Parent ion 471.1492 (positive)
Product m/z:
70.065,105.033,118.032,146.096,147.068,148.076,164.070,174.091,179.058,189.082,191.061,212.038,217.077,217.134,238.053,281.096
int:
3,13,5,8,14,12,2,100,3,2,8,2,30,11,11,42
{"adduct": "[M+H]+", "neutral_mass": "470.1424", "formula": "C23H23FN4O4S", "rdbe": "14", "groups": "amide; sulfonamide; benzene ring; pyrrolidine; aryl fluoride", "smiles": "O=C(NCCn1nc(-c2ccc(F)cc2)ccc1=O)c1ccc(S(=O)(=O)N2CCCC2)cc1", "instrument": "Orbitrap ID-X", "collision_energy": "60% (normalized)"}
